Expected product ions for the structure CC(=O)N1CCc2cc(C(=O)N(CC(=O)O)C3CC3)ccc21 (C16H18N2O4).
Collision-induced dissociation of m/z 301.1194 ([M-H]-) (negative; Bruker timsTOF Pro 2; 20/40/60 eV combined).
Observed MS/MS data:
m/z 144.045 int 51
m/z 160.076 int 611
m/z 180.067 int 45
m/z 202.088 int 98
m/z 213.098 int 24
m/z 215.115 int 37
m/z 255.114 int 580
m/z 257.130 int 725
m/z 301.118 int 1000
Ion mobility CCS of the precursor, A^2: 185.2
